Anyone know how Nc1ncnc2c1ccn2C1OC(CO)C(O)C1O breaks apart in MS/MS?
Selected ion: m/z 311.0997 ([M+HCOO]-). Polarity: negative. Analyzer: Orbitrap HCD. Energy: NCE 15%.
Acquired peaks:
44.998=100%  265.093=72%[C11H13N4O4-]  133.052=20%[C6H5N4-]
311.100=2%
